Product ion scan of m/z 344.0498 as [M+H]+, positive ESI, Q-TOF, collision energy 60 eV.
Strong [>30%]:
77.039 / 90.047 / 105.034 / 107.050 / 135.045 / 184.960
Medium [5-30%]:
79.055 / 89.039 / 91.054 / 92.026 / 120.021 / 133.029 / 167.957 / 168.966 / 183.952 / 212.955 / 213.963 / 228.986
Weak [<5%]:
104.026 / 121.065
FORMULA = C14H18BrNO4
SMILES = C(c1ccc(OC)c(OC)c1Br)N1CCCC1C(=O)O
